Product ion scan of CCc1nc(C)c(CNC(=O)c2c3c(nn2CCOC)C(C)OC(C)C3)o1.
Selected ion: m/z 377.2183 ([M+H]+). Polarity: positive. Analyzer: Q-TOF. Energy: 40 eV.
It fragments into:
Peak: 124.077 / 100, Peak: 237.124 / 28, Peak: 193.098 / 11, Peak: 161.072 / 7, Peak: 133.077 / 6, Peak: 112.076 / 5, Peak: 179.083 / 4, Peak: 222.125 / 3, Peak: 135.057 / 2, Peak: 302.187 / 2, Peak: 165.104 / 2, Peak: 138.092 / 2
Ion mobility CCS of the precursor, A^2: 198.8
